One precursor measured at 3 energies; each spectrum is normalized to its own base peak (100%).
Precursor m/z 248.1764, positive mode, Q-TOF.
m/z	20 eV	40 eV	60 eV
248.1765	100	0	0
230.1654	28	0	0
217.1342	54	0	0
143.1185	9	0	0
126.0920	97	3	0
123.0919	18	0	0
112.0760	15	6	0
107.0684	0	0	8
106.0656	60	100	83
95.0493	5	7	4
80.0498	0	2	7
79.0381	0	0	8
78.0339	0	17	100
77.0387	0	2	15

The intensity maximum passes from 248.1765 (C14H22N3O+) at low energy to 78.0339 (C5H4N+) at high energy.
{"adduct": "[M+H]+", "fragments": "230.1654 C14H20N3+, 217.1342 C13H17N2O+, 126.0920 C7H12NO+, 123.0919 C7H11N2+, 112.0760 C6H10NO+, 106.0656 C7H8N+, 78.0339 C5H4N+, 77.0387 C6H5+", "formula": "C14H21N3O", "smiles": "CNC(=O)C1CCCC1NC(C)c1ccccn1"}
